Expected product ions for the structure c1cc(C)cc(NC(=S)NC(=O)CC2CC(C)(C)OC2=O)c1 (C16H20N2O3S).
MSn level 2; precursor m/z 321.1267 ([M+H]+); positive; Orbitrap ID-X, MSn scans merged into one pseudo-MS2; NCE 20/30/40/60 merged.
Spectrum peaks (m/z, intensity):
321.1243:15 172.0965:34[C8H14NO3+] 167.0636:24[C8H11N2S+] 155.0699:100[C8H11O3+] 150.0371:15[C8H8NS+] 137.0596:22[C8H9O2+] 126.0910:25[C7H12NO+] 109.0647:96[C7H9O+] 108.0806:23[C7H10N+] 93.0572:15[C6H7N+] 91.0541:23[C7H7+] 85.0647:20[C5H9O+] 84.0806:28 81.0698:93[C6H9+] 79.0541:36[C6H7+] 55.0542:16[C4H7+]
